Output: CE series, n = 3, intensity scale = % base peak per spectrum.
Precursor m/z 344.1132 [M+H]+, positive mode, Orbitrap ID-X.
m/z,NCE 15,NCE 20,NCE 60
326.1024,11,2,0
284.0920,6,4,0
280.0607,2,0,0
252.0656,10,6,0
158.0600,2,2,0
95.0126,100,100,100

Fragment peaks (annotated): 326.1024 C18H16NO5+; 252.0656 C15H10NO3+; 95.0126 C5H3O2+. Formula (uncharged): C18H17NO6. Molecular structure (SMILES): CCOC(=O)CN1C(=O)C(O)(CC(=O)c2ccco2)c2ccccc21.
